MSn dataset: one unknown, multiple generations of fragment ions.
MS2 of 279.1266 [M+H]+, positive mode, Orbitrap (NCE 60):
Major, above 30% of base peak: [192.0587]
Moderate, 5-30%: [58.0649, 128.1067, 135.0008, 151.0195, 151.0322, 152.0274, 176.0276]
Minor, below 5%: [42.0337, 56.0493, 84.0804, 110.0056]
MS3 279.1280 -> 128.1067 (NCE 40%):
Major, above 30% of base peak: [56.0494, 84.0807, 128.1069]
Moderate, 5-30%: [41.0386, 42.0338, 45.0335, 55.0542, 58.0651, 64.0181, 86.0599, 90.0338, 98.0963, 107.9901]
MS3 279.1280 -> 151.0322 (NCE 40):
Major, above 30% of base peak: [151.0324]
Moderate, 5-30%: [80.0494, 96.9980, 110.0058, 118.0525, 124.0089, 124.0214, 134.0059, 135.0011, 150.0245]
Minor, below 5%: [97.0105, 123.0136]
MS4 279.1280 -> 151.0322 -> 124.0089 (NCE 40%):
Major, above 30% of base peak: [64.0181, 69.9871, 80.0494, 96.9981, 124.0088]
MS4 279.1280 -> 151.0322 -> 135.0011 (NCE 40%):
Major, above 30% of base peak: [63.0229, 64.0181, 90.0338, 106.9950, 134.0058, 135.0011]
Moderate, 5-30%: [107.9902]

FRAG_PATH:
C13H19N4OS+ -(C6H5N3S)-> C7H14NO+
Formula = C13H18N4OS
Smiles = CC(CN1CCOCC1)Nc1ncnc2sccc12
